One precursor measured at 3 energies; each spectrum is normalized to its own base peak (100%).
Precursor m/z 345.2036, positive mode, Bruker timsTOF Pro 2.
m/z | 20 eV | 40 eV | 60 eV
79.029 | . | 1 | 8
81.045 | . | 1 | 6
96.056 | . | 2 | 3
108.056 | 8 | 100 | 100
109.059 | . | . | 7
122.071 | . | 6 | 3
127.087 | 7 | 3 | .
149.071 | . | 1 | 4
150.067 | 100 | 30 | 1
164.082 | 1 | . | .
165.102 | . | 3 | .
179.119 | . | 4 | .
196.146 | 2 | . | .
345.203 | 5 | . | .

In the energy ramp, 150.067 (C7H8N3O+) starts as the base peak and 108.056 (C5H6N3+) ends as it.
1. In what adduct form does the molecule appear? [M+H]+
2. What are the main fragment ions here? 150.067 C7H8N3O+, 108.056 C5H6N3+
3. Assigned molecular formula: C17H24N6O2
4. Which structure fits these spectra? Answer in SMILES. COc1c(C2CCCN2C(=O)CCNc2ncccn2)c(C)nn1C
